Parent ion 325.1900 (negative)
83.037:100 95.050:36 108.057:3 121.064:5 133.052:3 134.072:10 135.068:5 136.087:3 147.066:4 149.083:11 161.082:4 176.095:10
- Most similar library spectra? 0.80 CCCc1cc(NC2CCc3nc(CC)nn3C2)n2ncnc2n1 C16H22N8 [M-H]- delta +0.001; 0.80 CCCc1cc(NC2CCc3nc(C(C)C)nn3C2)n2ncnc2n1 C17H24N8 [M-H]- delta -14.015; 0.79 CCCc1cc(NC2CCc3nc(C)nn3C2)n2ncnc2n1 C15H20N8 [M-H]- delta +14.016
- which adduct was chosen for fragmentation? [M-H]-
- What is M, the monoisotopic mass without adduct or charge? 326.1967
- Suggest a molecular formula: C16H22N8
- Product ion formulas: 176.095 C8H10N5-; 149.083 C7H9N4-; 95.050 C4H5N3-
- Neutral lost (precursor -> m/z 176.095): C8H11N3
- Can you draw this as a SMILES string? Cc1nc(C2CCCN(c3cc(C(C)C)nc4ncnn34)C2)n[nH]1
- Which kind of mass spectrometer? Bruker timsTOF Pro 2
- CE: 60 eV
- Collision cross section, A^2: 180.2
